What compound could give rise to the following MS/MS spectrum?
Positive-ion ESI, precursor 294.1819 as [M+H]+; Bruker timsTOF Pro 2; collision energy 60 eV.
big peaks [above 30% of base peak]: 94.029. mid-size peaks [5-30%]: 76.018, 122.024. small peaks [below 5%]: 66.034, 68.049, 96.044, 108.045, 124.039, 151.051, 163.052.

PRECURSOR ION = C15H24N3O3+
FRAGMENTS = 124.039 C6H6NO2+, 122.024 C6H4NO2+, 96.044 C5H6NO+, 94.029 C5H4NO+, 76.018 C5H2N+
FORMULA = C15H23N3O3
SMILES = CC(C)Oc1cncc(C(=O)N2CC(O)C(N(C)C)C2)c1
